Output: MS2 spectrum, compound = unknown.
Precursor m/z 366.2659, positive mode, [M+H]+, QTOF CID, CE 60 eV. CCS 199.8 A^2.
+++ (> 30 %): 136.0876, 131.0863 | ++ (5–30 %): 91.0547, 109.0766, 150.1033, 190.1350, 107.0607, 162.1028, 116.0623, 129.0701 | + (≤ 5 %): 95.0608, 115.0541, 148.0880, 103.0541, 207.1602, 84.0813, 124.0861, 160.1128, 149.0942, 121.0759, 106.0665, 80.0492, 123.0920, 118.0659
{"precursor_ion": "C22H32N5+", "formula": "C22H31N5", "groups": "secondary amine; aniline nitrogen; benzene ring; piperidine; pyrimidine", "smiles": "C1CN(c2cc(C)nc(C)n2)CCC1NC1CCNC(c2ccccc2)C1"}
